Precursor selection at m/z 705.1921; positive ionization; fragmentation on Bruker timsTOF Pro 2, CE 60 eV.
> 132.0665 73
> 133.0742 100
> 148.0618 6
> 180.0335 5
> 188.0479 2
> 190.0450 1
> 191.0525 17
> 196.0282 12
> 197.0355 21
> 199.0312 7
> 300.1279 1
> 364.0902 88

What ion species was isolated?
[2M+Na]+
Suggest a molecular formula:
C15H17F2N3O2S
Identify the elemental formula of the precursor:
C30H34F4N6NaO4S2+
Annotate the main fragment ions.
364.0902 C15H17F2N3NaO2S+, 133.0742 C6H10N2Na+
Elucidated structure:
CC(C)n1cnc(S(=O)(=O)N2CCCc3cc(F)cc(F)c32)c1
